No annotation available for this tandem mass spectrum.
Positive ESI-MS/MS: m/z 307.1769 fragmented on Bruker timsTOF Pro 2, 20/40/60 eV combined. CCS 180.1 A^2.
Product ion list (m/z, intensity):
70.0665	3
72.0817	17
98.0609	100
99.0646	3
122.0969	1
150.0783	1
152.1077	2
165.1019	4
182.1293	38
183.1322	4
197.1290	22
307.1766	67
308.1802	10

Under [M+H]+, neutral M equals 307.1769 - 1.0073 = 306.1696 Da.
10 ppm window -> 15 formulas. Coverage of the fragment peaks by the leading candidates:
C15H22N4O3 +1.4 ppm, 93%
C12H23FN4O4 -2.3 ppm, 91%
C10H23ClN8O +4.2 ppm, 91%
C9H23N8O2P +4.8 ppm, 95%
Rather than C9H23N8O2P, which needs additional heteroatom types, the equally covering C15H22N4O3 is selected (+1.4 ppm, RDBE 7).
Main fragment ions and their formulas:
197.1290 C10H17N2O2+, loss of C5H6N2O
182.1293 C9H16N3O+, loss of C6H7NO2
165.1019 C9H13N2O+, loss of C6H10N2O2
98.0609 C5H8NO+, loss of C10H15N3O2
72.0817 C4H10N+, loss of C11H13N3O3
Structure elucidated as CC(C)C(NC(=O)C1CCCC(=O)N1)c1nc(C2CC2)no1; its formula is C15H22N4O3.
